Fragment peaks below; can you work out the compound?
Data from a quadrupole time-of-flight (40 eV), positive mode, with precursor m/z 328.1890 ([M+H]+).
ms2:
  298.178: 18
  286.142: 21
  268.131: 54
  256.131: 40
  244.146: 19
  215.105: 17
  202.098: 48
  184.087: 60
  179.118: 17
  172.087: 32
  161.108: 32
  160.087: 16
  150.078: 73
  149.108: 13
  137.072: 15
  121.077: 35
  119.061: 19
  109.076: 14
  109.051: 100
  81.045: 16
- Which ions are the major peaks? 298.178 C15H20N7+, 286.142 C13H16N7O+, 268.131 C13H14N7+, 256.131 C12H14N7+, 161.108 C10H13N2+, 150.078 C6H8N5+, 121.077 C7H9N2+, 119.061 C7H7N2+
- Name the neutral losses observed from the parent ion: CH2O (formaldehyde) to 298.178; C3H6 (propene) to 286.142
- Neutral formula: C16H21N7O
- Hydrogen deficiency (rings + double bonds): 10
- Detected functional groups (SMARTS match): aniline nitrogen; pyrazole; pyrimidine
- Molecular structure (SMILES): Cc1cc(NC2CCOC2c2ccnn2C(C)C)n2ncnc2n1
